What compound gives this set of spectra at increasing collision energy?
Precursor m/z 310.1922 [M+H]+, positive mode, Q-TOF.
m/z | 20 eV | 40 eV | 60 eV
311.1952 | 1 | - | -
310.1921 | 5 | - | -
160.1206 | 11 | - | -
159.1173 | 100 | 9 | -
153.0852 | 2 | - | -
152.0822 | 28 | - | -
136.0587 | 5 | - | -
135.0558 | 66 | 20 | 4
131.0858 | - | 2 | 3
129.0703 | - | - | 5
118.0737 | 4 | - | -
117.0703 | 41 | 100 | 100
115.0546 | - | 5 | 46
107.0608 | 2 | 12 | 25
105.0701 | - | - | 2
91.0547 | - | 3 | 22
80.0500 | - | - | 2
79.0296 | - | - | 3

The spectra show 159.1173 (C12H15+) as the strongest signal at low energy, with 117.0703 (C9H9+) taking its place at high energy.
1. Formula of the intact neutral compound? C19H23N3O
2. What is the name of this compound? N-{6-methyl-6,7,8,9-tetrahydro-5H-benzo[7]annulen-5-yl}-3-(pyrazin-2-yl)propanamide
3. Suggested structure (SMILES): n1ccnc(CCC(=O)NC2c3ccccc3CCCC2C)c1
